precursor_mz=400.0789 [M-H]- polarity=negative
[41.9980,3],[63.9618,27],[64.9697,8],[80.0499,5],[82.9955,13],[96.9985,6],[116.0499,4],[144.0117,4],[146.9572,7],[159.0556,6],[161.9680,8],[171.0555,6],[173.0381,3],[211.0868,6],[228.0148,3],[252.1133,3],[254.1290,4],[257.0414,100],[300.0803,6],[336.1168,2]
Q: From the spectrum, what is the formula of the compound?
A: C19H19N3O3S2
Q: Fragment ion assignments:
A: 300.0803 C15H14N3O2S-; 257.0414 C10H13N2O2S2-; 211.0868 C13H11N2O-; 161.9680 C4H4NO2S2-; 146.9572 C4H3O2S2-; 82.9955 C4H3S-; 64.9697 HO2S-; 63.9618 O2S-
Q: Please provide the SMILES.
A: O=C(c1ccc2cc[nH]c2c1)N1CC2CC1CC2NS(=O)(=O)c1cccs1
Q: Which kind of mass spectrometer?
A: Orbitrap ID-X
Q: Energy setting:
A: 60% (normalized)
